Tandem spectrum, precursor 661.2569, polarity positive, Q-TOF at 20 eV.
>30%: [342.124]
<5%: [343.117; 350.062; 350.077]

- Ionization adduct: [2M+Na]+
- Which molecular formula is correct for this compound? C16H18FN3O3
